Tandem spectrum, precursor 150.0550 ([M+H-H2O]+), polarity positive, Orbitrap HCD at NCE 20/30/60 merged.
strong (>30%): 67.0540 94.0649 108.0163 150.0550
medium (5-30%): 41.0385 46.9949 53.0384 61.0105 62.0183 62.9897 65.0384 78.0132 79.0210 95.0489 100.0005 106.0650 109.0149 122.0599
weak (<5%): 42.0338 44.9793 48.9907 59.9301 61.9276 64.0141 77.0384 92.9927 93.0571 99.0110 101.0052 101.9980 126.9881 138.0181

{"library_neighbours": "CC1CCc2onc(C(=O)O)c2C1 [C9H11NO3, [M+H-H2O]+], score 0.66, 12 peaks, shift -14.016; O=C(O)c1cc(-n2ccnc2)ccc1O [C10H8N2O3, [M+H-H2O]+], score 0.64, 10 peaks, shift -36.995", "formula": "C8H9NO3", "fragments": "122.0599 C7H8NO+, 106.0650 C7H8N+, 94.0649 C6H8N+, 93.0571 C6H7N+", "rdbe": "5", "class": "Organoheterocyclic compounds > Pyridines and derivatives > Pyridine carboxaldehydes", "np_class": "Alkaloids; Nicotinic acid alkaloids; Pyridine alkaloids", "name": "pyridoxal", "smiles": "Cc1ncc(CO)c(C=O)c1O", "reported_from": "Homo sapiens"}
